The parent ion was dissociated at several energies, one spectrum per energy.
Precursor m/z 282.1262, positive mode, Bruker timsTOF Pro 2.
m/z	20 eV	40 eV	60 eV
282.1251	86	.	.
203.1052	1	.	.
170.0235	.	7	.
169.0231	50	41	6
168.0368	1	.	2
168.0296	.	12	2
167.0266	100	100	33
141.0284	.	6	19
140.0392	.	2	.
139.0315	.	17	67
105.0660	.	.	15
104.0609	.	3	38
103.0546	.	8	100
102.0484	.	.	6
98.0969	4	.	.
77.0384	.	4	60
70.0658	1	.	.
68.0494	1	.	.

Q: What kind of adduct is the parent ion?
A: [M+H-NH3]+
Q: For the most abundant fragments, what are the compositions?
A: 167.0266 C7H7N2OS+, 139.0315 C6H7N2S+
Q: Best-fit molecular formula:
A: C13H22N4O2S
Q: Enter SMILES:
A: c1(C)sc(CNC(=O)NCC(=O)NCC(C)C)nc1C
